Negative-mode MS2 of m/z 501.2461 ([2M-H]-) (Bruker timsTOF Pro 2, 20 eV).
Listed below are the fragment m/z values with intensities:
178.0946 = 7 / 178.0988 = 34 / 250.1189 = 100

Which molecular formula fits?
C12H17N3O3
Major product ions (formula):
250.1189 C12H16N3O3-, 178.0988 C9H12N3O-
Identify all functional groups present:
carboxylic acid; amide; pyrazole
State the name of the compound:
3-[1-(5-cyclopropyl-1H-pyrazol-3-yl)-N-ethylformamido]propanoic acid
Structure, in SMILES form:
CCN(CCC(=O)O)C(=O)c1cc(C2CC2)[nH]n1
